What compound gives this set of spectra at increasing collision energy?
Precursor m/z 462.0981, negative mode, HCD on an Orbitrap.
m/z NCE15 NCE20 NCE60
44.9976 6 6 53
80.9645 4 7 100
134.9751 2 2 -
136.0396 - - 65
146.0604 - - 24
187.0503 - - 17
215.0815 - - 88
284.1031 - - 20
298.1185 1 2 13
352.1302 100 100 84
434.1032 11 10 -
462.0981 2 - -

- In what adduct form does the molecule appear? [M+HCOO]-
- Assign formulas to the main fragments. 352.1302 C19H18N3O4-, 298.1185 C16H16N3O3-, 284.1031 C15H14N3O3-, 215.0815 C12H11N2O2-, 187.0503 C10H7N2O2-, 146.0604 C9H8NO-, 136.0396 C7H6NO2-
- Identify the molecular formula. C19H19N3O6S
- Canonical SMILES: O=C(c1cccc(N2C(=O)CCS2(=O)=O)c1)N1CCN(C(=O)c2ccco2)CC1
